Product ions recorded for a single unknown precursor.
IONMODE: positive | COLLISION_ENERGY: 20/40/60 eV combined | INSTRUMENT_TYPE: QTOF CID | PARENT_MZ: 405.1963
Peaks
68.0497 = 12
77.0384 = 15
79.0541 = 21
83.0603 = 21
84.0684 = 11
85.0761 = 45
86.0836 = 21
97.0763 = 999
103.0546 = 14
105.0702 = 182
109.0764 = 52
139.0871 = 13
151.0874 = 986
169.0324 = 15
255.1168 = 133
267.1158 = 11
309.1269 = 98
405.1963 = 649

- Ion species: [M+H]+
- What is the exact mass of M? 404.1882
- Assign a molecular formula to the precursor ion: C20H29N4O3S+
- Which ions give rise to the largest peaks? 309.1269 C15H21N2O3S+; 151.0874 C8H11N2O+; 109.0764 C6H9N2+; 105.0702 C8H9+; 97.0763 C5H9N2+; 85.0761 C4H9N2+
- Fragment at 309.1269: C15H21N2O3S+
- what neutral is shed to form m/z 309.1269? C5H8N2
- Neutral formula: C20H28N4O3S
- Anyone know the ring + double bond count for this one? 9
- Functional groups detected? amide; sulfonamide; benzene ring; piperazine; pyrazole
- Structure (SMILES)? Cc1ccc(C)c(S(=O)(=O)N2CCN(C(=O)CCn3nc(C)cc3C)CC2)c1
